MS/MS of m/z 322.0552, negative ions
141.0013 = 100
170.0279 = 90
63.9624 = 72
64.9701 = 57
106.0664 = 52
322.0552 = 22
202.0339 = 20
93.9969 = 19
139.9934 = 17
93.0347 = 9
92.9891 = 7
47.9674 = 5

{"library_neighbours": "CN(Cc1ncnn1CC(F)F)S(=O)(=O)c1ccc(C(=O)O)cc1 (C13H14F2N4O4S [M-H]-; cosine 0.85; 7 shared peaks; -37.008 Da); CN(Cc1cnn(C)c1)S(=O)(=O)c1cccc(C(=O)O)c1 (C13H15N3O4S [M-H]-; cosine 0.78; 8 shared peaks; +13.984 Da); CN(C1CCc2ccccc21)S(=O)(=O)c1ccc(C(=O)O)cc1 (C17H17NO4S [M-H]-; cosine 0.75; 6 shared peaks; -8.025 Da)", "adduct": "[M-H]-", "candidate_formulas": "C11H19ClN3O2PS (+0.2 ppm), C15H14FNO4S (-0.9 ppm), C12H15F2NO5S (-4.4 ppm); 37 CHNOPSFCl formulas within 5 ppm", "formula": "C15H14FNO4S", "fragments": "170.0279 C7H8NO2S-, 141.0013 C6H5O2S-, 106.0664 C7H8N-, 64.9701 HO2S-, 63.9624 O2S-", "smiles": "CN(Cc1ccc(F)cc1)S(=O)(=O)c1ccc(C(=O)O)cc1", "instrument": "Orbitrap ID-X, MSn scans merged into one pseudo-MS2", "collision_energy": "merged NCE 20/30/40/60"}
